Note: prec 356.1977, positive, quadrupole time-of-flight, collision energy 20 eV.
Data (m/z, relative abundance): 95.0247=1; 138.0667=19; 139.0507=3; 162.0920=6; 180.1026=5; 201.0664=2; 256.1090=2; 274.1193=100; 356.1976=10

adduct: [M+H]+
neutral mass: 355.1896
formula: C20H25N3O3
precursor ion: C20H26N3O3+
fragments: 274.1193 C14H16N3O3+, 180.1026 C10H14NO2+, 162.0920 C10H12NO+, 138.0667 C6H8N3O+
smiles: O=C(c1ccn(C2CCCCC2)n1)N1CCOC(c2cccc(O)c2)C1
